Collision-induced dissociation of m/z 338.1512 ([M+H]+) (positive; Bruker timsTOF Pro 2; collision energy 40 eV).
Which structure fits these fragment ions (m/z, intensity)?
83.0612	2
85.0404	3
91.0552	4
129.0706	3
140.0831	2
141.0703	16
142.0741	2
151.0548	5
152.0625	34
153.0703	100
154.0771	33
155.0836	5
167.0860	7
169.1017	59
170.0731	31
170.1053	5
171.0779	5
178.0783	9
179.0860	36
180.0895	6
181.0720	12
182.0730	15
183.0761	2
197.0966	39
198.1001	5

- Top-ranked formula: C19H19N3O3
- Structural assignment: n1oc(CNC(=O)C(C)Oc2ccc(-c3ccccc3)cc2)nc1C
